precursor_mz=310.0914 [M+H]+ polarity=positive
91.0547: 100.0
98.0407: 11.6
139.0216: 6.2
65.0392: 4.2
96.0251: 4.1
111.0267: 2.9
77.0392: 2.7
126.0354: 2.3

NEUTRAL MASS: 309.0835
FORMULA: C15H16FNO3S
SMILES: Cc1ccc(S(=O)(=O)CCCn2cc(F)ccc2=O)cc1
NAME: 5-fluoro-1-[3-(4-methylbenzenesulfonyl)propyl]-1,2-dihydropyridin-2-one
INSTRUMENT: Bruker timsTOF Pro 2
COLLISION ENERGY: 60 eV
CCS: 166.2
